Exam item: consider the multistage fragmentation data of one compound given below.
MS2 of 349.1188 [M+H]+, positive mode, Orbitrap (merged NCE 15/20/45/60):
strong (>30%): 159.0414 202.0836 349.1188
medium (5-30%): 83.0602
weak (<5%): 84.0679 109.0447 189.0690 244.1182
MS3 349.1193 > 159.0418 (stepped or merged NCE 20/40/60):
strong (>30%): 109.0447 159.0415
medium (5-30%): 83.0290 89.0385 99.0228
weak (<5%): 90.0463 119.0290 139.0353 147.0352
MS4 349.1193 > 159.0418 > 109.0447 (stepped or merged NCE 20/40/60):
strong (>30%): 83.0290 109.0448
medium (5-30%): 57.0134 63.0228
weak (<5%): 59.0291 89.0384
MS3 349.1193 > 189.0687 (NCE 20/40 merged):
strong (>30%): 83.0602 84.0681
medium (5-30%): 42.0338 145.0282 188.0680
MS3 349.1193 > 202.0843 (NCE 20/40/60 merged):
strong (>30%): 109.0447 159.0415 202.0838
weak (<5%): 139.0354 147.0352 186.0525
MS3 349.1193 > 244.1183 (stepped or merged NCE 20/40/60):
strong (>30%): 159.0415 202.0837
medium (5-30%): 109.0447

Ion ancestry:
C15H20F3N2O2S+ -(C7H14N2O2S)-> C8H6F3+ -(CF2)-> C7H6F+
C15H20F3N2O2S+ -(C8H7F3)-> C7H13N2O2S+
C15H20F3N2O2S+ -(C5H9NO2S)-> C10H11F3N+
FORMULA	C15H19F3N2O2S
SMILES	O=S(=O)(C1CC1)N1CCN(Cc2cccc(C(F)(F)F)c2)CC1
